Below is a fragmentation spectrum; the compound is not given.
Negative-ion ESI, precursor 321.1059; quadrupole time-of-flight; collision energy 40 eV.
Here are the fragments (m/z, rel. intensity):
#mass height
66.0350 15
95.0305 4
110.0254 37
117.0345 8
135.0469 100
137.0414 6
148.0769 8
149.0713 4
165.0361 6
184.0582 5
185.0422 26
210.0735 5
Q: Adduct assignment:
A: [M-H]-
Q: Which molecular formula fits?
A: C16H16F2N2O3
Q: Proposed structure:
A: [nH]1cccc1C(=O)N1CCOC(c2cccc(OC(F)F)c2)C1
Q: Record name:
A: 2-[3-(difluoromethoxy)phenyl]-4-(1H-pyrrole-2-carbonyl)morpholine
